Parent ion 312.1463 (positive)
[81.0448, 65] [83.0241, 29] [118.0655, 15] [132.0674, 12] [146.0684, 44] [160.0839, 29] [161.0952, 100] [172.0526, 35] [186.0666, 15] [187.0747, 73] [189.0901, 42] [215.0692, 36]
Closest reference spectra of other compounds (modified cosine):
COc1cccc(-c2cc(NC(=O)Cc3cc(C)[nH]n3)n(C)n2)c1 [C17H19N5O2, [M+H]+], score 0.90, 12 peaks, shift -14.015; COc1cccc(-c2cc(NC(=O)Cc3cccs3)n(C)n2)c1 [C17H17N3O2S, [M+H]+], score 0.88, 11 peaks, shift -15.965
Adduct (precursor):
[M+H]+
What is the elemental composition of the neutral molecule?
C16H17N5O2
Deduced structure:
COc1cccc(-c2cc(NC(=O)Cc3ccn[nH]3)n(C)n2)c1
Instrument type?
Bruker timsTOF Pro 2
CE:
60 eV
Collision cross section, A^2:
178.4
